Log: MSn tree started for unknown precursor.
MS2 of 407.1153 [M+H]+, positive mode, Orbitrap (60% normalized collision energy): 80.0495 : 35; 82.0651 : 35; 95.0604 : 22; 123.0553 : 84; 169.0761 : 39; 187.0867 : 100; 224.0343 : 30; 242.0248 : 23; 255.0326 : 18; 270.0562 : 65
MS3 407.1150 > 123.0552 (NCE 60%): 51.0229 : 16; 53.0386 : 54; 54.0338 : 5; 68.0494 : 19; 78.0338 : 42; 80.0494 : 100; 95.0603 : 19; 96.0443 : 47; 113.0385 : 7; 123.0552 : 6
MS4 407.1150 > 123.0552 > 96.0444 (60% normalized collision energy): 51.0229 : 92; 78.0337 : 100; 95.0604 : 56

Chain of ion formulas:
C19H18F3N4OS+ -(C13H11F3N2S)-> C6H7N2O+ -(CHN)-> C5H6NO+
- Proposed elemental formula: C19H17F3N4OS
- Predicted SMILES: NC(=O)c1cnccc1N1CCC(c2nc3cc(C(F)(F)F)ccc3s2)CC1
